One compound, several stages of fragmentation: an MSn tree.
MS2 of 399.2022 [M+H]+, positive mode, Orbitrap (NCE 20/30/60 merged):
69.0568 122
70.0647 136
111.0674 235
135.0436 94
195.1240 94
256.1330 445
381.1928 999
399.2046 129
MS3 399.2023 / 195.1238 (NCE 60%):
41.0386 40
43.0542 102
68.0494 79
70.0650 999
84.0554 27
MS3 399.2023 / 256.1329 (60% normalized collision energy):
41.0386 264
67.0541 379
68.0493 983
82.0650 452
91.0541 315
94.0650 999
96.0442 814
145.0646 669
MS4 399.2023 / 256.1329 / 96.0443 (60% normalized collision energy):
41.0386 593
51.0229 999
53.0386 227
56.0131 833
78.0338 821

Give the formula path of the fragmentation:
C21H27N4O4+, minus C12H12O3 gives C9H15N4O+
C21H27N4O4+, minus C5H9N3O2 gives C16H18NO2+, minus C11H12O gives C5H6NO+
FORMULA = C21H26N4O4
SMILES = CC(=O)Nc1cnn(C2CCN(C(=O)COc3cccc4c3OC(C)(C)C4)C2)c1
